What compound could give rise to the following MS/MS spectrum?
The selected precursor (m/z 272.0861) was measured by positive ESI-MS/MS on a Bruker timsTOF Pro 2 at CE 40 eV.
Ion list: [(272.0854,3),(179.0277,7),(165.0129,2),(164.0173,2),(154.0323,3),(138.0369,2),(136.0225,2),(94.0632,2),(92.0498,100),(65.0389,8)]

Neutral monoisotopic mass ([M+H]+): 272.0861 - 1.0073 = 271.0788 Da
Of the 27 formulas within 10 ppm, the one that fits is C14H13N3OS (+3.3 ppm, RDBE 10).
Here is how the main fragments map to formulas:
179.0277 C8H7N2OS+, loss of C6H7N
92.0498 C6H6N+, loss of C8H8N2OS
Assign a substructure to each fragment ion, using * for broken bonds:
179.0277 *n1cnc2sc(CC)cc2c1=O
92.0498 *Cc1ccccn1
Candidate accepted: CCc1cc2c(=O)n(Cc3ccccn3)cnc2s1, C14H13N3OS.
